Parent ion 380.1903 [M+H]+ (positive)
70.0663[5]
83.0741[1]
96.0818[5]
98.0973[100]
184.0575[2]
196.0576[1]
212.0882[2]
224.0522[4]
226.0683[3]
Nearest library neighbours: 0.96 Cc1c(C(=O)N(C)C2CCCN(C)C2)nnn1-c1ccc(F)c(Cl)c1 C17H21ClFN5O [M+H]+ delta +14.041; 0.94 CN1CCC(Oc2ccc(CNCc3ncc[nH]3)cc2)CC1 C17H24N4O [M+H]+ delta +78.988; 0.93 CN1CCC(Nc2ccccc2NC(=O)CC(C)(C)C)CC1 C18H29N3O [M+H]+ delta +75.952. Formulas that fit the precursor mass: C10H25ClF3N9O (+2.0 ppm), C18H23F2N5O2 (+2.7 ppm), C18H26FN5OS (-3.1 ppm), C15H30ClN5O2S (+5.7 ppm); 61 CHNOPSFCl formulas within 10 ppm. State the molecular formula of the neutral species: C18H23F2N5O2. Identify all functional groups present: amide; tertiary amine; benzene ring; piperidine. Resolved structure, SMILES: C1CN(C)CCC1N(C)C(=O)c1nnn(-c2ccc(OC(F)F)cc2)c1C. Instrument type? Bruker timsTOF Pro 2. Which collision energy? 40 eV. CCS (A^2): 197.0.
